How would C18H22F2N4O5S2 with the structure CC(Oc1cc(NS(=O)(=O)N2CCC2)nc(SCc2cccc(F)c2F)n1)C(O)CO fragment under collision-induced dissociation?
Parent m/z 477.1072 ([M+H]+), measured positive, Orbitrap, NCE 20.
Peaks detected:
58.0649 (1000)
389.0546 (752)
477.1068 (80)
